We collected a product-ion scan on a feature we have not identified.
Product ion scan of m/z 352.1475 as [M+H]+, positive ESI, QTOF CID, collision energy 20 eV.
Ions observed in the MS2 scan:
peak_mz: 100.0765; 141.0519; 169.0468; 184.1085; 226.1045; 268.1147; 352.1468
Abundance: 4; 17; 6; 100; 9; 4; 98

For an [M+H]+ ion, the uncharged species has mass 352.1475 - 1.0073 = 351.1402 Da.
Neutral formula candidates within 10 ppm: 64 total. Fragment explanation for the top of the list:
C12H17N9O4 -0.4 ppm, 100%
C12H25N5O3S2 +1.0 ppm, 100%
C17H19F2N3O3 +2.2 ppm, 100%
C11H21N5O8 +3.4 ppm, 100%
C20H18FN3O2 +5.5 ppm, 100%
Coverage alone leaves C17H19F2N3O3 and C12H17N9O4 tied. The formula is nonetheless C17H19F2N3O3 (+2.2 ppm, RDBE 9).
Top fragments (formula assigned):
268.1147 C14H16F2NO2+, loss of C3H4N2O
226.1045 C12H14F2NO+, loss of C5H6N2O2
184.1085 C8H14N3O2+, loss of C9H6F2O
169.0468 C9H7F2O+, loss of C8H13N3O2
141.0519 C8H7F2+, loss of C9H13N3O3
100.0765 C5H10NO+, loss of C12H10F2N2O2; methylene-morpholinium
Here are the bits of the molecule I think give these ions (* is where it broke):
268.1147 *C1CN(C(=O)CCc2cccc(F)c2F)CC(C)O1
226.1045 *C(C)CN(*)C(=O)CCc1cccc(F)c1F
184.1085 *N1CC(C)OC(c2nc(C)no2)C1
169.0468 *C(=O)CCc1cccc(F)c1F
Our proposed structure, Cc1noc(C2CN(C(=O)CCc3cccc(F)c3F)CC(C)O2)n1, matches the formula C17H19F2N3O3.
